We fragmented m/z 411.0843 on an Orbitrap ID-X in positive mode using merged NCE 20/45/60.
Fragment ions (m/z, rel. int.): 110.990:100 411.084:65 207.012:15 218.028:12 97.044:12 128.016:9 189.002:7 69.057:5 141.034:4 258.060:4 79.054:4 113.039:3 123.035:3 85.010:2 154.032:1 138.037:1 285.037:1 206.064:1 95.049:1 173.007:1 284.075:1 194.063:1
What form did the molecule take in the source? [M+H]+
What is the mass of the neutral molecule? 410.0770
Ion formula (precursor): C18H20FN2O4S2+
Which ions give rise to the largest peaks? 218.028 C8H9FNO3S+, 110.990 C5H3OS+, 97.044 C6H6F+
What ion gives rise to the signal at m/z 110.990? C5H3OS+
Which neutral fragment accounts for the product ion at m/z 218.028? C10H11NOS
Provide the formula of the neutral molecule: C18H19FN2O4S2
Which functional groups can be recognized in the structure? amide, methoxy, sulfonamide, benzene ring, piperidine, pyrrolidine, thiophene
Structure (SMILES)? COc1ccc(F)cc1S(=O)(=O)N1CC2CC1CC2NC(=O)c1cccs1
